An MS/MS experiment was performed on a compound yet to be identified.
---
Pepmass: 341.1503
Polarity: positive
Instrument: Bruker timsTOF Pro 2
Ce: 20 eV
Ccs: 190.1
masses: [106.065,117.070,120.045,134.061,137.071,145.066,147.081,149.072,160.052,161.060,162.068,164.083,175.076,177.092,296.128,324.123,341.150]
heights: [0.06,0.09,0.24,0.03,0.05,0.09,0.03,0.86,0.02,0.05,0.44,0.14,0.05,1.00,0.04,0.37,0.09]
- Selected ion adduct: [M+H]+
- MolecularFormula: C19H20N2O4
- What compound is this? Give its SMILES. O(CC(=O)Nc1cccc(C(N)=O)c1)c1ccc(CC=C)cc1OC
